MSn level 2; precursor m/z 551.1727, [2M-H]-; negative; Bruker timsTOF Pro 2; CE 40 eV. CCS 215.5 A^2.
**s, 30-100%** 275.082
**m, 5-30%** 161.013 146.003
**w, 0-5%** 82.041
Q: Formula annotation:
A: C9H16N4O4S
Q: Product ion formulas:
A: 275.082 C9H15N4O4S-, 161.013 C3H5N4O2S-, 146.003 C3H4N3O2S-, 82.041 C3H4N3-
Q: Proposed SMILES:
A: CC(CC)C(NS(=O)(=O)c1cnn(C)n1)C(=O)O
